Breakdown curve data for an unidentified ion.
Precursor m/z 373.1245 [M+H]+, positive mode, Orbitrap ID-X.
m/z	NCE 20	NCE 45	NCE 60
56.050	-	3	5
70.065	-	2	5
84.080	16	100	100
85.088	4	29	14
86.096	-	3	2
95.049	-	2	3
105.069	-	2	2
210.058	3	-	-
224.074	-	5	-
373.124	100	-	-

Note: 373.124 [C16H25N2O4S2+] is the top peak at low CE, replaced by 84.080 [C5H10N+] once the energy is high.
- What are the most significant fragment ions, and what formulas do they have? 85.088 C5H11N+, 84.080 C5H10N+
- What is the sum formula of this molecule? C16H24N2O4S2
- Structure, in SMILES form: O=S(=O)(c1cccc(S(=O)(=O)N2CCCCC2)c1)N1CCCCC1
